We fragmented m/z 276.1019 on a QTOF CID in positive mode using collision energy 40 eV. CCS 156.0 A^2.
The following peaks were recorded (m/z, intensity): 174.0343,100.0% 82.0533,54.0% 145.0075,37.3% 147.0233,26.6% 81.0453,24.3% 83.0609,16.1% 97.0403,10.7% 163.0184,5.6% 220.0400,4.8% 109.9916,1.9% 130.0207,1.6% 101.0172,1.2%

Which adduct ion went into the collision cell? [M+H]+
Give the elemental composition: C10H17N3O4S
In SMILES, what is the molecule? CCC(C)N(CC(=O)O)S(=O)(=O)c1ccnn1C
